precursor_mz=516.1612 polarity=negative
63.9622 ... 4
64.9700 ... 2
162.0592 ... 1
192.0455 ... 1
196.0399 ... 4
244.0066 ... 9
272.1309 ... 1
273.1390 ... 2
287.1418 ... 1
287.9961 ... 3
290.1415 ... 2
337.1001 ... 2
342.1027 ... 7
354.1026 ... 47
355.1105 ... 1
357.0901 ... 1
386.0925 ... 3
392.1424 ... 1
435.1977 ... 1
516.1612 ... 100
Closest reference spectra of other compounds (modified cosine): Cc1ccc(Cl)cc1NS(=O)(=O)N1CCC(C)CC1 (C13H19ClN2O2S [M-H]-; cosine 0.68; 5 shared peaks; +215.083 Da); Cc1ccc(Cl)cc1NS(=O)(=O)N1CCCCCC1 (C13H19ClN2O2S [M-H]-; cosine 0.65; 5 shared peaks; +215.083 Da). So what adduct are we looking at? [M-H]-. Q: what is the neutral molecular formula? C25H31N3O5S2. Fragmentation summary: 63.9622 O2S-. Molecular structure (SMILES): O=S(=O)(NC1CCCCC1)c1ccc2c(c1)C(=NO)c1cc(S(=O)(=O)NC3CCCCC3)ccc1-2. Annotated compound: FIN56. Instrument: Orbitrap ID-X. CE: stepped or merged NCE 20/60.
